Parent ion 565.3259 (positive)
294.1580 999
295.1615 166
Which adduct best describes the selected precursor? [2M+Na]+. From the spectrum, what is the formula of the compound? C16H21N3O. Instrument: Bruker timsTOF Pro 2. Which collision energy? 20 eV. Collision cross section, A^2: 247.2.
